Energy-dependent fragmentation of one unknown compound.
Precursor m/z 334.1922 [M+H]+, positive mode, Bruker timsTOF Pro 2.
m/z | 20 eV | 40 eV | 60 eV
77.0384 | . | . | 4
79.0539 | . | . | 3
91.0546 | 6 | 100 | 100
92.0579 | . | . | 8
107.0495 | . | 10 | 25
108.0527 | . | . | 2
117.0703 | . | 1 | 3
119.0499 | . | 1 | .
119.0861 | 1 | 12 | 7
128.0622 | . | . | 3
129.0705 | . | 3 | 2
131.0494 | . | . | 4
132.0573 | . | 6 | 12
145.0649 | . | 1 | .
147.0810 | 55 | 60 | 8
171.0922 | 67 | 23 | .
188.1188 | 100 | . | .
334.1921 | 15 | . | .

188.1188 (C11H14N3+) is most intense at low collision energy but is overtaken by 91.0546 (C7H7+) at high collision energy.
Which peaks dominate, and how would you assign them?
188.1188 C11H14N3+; 171.0922 C11H11N2+; 147.0810 C10H11O+; 119.0861 C9H11+; 107.0495 C7H7O+; 91.0546 C7H7+
So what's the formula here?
C21H23N3O
What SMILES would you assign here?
N(Cc1nccn1Cc1ccccc1)C1CCCOc2ccccc21
